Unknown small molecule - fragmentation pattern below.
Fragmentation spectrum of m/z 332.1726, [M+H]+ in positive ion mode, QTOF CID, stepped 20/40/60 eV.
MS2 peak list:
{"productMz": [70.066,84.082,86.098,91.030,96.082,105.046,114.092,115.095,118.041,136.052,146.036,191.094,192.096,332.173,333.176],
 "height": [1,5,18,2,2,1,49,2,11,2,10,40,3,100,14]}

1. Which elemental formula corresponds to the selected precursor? C16H22N5O3+
2. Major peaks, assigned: 191.094 C9H11N4O+; 146.036 C7H4N3O+; 118.041 C6H4N3+; 114.092 C6H12NO+; 86.098 C5H12N+; 84.082 C5H10N+
3. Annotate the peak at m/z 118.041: C6H4N3+
4. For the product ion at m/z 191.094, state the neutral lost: C7H11NO2
5. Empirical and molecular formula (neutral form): C16H21N5O3
6. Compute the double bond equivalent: 9
7. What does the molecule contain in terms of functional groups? amide; tertiary amine; pyridine; morpholine
8. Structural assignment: CC1CN(C)CC(c2nc(-c3ccc(C(=O)N(C)C)nc3)no2)O1
